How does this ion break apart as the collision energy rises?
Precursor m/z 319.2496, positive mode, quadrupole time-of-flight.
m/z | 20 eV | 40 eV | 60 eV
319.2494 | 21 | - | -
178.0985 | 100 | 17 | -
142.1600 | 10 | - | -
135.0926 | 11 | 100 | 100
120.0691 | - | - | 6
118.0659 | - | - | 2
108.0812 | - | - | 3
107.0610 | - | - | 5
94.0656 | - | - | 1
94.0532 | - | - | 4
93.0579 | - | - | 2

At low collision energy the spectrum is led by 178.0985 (C9H12N3O+); at high energy, 135.0926 (C8H11N2+) takes over.
Question: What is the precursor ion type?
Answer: [M+H]+
Question: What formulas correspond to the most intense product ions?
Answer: 178.0985 C9H12N3O+; 142.1600 C9H20N+; 135.0926 C8H11N2+
Question: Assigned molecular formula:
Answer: C18H30N4O
Question: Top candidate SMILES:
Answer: CC(C)C1CN(C(=O)NCc2cn3c(n2)CCCC3)C1C(C)C
